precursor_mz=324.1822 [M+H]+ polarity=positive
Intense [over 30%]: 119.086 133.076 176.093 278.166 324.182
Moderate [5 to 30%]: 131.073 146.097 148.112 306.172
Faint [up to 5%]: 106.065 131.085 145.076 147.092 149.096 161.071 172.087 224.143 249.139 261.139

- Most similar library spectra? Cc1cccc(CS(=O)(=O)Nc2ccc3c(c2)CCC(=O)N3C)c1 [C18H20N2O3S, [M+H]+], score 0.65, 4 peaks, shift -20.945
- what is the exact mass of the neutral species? 323.1746
- Formulas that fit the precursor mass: C18H21N5O (+1.0 ppm), C15H30FNOS2 (-1.1 ppm), C14H26FNO6 (+1.6 ppm), C16H26N3O2P (-4.1 ppm), C13H21F4N5 (+5.0 ppm); 11 CHNOPSFCl formulas within 5 ppm
- What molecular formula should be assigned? C18H21N5O
- Resolved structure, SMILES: Cc1ccc(-n2nnnc2NCC(O)c2cc(C)cc(C)c2)cc1
- Instrument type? Orbitrap ID-X
- Energy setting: NCE 20
